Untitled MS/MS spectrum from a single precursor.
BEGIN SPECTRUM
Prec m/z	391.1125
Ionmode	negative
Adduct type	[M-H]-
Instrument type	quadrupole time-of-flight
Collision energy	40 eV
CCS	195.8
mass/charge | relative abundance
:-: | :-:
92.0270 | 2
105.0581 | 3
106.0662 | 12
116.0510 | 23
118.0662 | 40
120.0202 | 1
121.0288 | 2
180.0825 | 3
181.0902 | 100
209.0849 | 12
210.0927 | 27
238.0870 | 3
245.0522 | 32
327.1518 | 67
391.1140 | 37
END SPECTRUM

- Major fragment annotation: 245.0522 C13H11NO2S-, 210.0927 C14H12NO-, 209.0849 C14H11NO-, 118.0662 C8H8N-, 116.0510 C8H6N-, 106.0662 C7H8N-
- MolecularFormula: C22H20N2O3S
- Structure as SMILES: c12ccccc1N(C(=O)c1ccc(S(=O)(=O)Nc3ccc(C)cc3)cc1)CC2
- Identify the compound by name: 4-(2,3-dihydro-1H-indole-1-carbonyl)-N-(4-methylphenyl)benzene-1-sulfonamide
